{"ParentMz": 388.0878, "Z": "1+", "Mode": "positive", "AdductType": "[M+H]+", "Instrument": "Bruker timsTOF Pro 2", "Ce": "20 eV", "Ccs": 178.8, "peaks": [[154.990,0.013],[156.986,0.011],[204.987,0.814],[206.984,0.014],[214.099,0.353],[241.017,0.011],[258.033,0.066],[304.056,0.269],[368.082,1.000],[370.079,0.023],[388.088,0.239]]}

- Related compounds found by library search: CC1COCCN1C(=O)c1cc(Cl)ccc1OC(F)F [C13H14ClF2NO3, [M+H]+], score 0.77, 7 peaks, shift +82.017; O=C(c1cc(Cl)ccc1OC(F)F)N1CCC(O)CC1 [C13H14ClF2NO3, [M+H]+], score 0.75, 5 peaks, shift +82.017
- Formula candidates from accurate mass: C11H14ClN9O5 (-0.3 ppm), C16H16ClF2N3O4 (+2.0 ppm), C11H16ClF6N3O3 (+5.4 ppm), C15H22N3O3PS2 (-9.0 ppm), C11H12F2N9O3P (+9.4 ppm); 163 CHNOPSFCl formulas within 10 ppm
- State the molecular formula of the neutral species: C16H16ClF2N3O4
- Enter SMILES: COC1CC(c2nc(C)no2)N(C(=O)c2cc(Cl)ccc2OC(F)F)C1
- Assigned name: 5-[(2R,4S)-1-[5-chloro-2-(difluoromethoxy)benzoyl]-4-methoxypyrrolidin-2-yl]-3-methyl-1,2,4-oxadiazole
